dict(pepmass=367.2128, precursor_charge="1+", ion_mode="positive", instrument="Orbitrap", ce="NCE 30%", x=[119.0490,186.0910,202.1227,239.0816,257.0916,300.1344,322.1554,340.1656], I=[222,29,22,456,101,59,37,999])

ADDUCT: [M+H]+
NEUTRAL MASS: 366.2056
CANDIDATE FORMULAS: C21H26N4O2 (-0.1 ppm), C13H28ClFN8O (-0.9 ppm), C14H26N10S (-2.0 ppm); 20 CHNOPSFCl formulas within 5 ppm
FORMULA: C21H26N4O2
FRAGMENTS: 322.1554 C19H20N3O2+, 239.0816 C14H11N2O2+, 119.0490 C8H7O+
SMILES: CCNC(=O)c1ccc(NCc2cccc(C(=O)N3CCCCC3)c2)nc1
